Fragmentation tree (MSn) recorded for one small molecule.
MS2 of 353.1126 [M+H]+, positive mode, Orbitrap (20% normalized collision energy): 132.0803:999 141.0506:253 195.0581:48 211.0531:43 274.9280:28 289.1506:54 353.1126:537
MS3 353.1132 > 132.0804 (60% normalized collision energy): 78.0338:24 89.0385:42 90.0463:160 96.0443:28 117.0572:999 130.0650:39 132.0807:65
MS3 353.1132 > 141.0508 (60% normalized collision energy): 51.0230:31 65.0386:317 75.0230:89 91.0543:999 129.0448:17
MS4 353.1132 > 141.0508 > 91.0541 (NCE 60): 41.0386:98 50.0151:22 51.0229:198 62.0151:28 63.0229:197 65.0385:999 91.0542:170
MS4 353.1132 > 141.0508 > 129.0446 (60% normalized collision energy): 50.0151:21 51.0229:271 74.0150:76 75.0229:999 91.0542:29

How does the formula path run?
C17H19F2N2O2S+ -(C8H9F2NO2S)-> C9H10N+
C17H19F2N2O2S+ -(C9H12N2O2S)-> C8H7F2+ -(CF2)-> C7H7+
Question: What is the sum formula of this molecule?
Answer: C17H18F2N2O2S
Question: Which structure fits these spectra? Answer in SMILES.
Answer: O=S(=O)(Cc1ccc(C(F)F)cc1)NCC1(c2ccccn2)CC1
